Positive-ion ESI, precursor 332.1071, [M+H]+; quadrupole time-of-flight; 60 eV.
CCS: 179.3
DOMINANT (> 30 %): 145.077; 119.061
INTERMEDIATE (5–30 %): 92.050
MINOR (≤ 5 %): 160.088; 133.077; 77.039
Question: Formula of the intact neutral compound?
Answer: C16H17N3O3S
Question: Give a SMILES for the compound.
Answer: COc1ccc(S(=O)(=O)NCc2cn3ccc(C)cc3n2)cc1
